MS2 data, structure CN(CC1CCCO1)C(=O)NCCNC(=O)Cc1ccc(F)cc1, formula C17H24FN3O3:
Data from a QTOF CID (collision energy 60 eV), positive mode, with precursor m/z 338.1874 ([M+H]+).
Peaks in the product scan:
idx | Product m/z | INTENSITY | ion
----- | ----- | ----- | -----
1 | 109.045 | 1000 | C7H6F+
2 | 87.056 | 422 | C3H7N2O+
3 | 83.049 | 193 | C5H7O+
4 | 85.065 | 173 | C5H9O+
5 | 116.107 | 169 | C6H14NO+
6 | 98.097 | 152 | C6H12N+
7 | 70.066 | 141 | C4H8N+
8 | 114.092 | 123 | C6H12NO+
9 | 99.068 | 86 | C5H9NO+
10 | 86.060 | 82 | C4H8NO+
11 | 67.054 | 72 | C5H7+
12 | 83.029 | 54 | 
13 | 68.050 | 44 | C4H6N+
14 | 71.049 | 30 | C4H7O+
15 | 180.082 | 24 | C10H11FNO+
CCS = 183.2
